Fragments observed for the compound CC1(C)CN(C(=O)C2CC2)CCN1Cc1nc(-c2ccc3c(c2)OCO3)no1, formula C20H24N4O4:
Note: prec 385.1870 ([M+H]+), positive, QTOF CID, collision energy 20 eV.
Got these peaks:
195.150 (100, C11H19N2O+), 166.123 (25, C10H16NO+), 385.188 (24, C20H25N4O4+), 314.115 (12, C16H16N3O4+)
Collision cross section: 199.9
